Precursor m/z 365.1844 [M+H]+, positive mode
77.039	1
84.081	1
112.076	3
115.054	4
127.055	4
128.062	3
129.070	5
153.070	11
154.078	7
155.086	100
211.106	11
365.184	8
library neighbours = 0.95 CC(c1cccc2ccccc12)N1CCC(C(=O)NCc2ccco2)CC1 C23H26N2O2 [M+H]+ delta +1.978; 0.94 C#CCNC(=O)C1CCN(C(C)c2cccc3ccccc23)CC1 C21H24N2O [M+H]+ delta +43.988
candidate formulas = C15H29FN4OS2 (+1.2 ppm), C18H28F3O2P (-2.1 ppm), C20H23F3N2O (+2.4 ppm), C12H22F2N8O3 (-3.2 ppm), C22H24N2O3 (-4.3 ppm); 60 CHNOPSFCl formulas within 10 ppm
formula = C20H23F3N2O
smiles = CC(c1cccc2ccccc12)N1CCC(C(=O)NCC(F)(F)F)CC1
instrument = Bruker timsTOF Pro 2
collision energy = stepped 20/40/60 eV
ccs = 182.8
